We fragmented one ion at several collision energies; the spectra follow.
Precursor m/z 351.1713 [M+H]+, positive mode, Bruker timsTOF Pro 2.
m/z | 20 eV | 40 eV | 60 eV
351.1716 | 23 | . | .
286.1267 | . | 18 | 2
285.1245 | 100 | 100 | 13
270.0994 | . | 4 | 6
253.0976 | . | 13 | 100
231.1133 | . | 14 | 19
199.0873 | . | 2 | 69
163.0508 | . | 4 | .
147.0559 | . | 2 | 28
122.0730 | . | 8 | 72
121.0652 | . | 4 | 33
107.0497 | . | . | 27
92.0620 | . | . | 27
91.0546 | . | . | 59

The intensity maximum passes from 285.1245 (C16H17N2O3+) at low energy to 253.0976 (C15H13N2O2+) at high energy.
Fragments: 285.1245 C16H17N2O3+; 253.0976 C15H13N2O2+; 231.1133 C13H15N2O2+; 199.0873 C12H11N2O+; 147.0559 C8H7N2O+; 122.0730 C8H10O+; 121.0652 C8H9O+; 107.0497 C7H7O+
Formula: C21H22N2O3
Smiles: COc1cc(C)ccc1Oc1ccc(NC(=O)C2CC3C=CC2C3)cn1
